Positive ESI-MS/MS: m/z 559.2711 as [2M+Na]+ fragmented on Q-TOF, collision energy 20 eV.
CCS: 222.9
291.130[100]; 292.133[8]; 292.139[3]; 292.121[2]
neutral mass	268.1399
formula	C11H19F3N2O2
rdbe	2
